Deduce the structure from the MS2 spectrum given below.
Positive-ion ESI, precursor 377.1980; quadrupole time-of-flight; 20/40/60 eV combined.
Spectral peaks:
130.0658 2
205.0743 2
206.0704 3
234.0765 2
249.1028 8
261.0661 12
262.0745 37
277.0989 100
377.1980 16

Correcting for [M+H]+, the parent compound comes out at 377.1980 - 1.0073 = 376.1907 Da.
10 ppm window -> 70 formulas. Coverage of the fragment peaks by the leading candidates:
C22H24N4O2 +2.1 ppm, 100%
C14H25F5N4O2 +2.5 ppm, 96%
C17H25ClN8 +4.4 ppm, 96%
C22H24N4O2 explains the most fragment signal, so it is taken as the formula (+2.1 ppm, 13 rings plus double bonds).
Here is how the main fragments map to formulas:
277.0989 C17H13N2O2+, loss of C5H12N2
262.0745 C16H10N2O2+, loss of C6H15N2
261.0661 C16H9N2O2+, loss of C6H16N2
249.1028 C16H13N2O+, loss of C6H12N2O
Candidate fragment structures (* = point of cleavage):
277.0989 *C(=O)c1cn(-c2ccccc2)nc1-c1ccccc1OC
262.0745 *Oc1ccccc1-c1nn(-c2ccccc2)cc1C(*)=O
261.0661 *Oc1ccccc1-c1nn(-c2ccccc2)cc1C(*)=O
249.1028 *c1cn(-c2ccccc2)nc1-c1ccccc1OC
Answer: 3-(2-methoxyphenyl)-N-methyl-1-phenyl-N-(pyrrolidin-3-yl)-1H-pyrazole-4-carboxamide; C22H24N4O2; COc1ccccc1-c1nn(-c2ccccc2)cc1C(=O)N(C)C1CCNC1
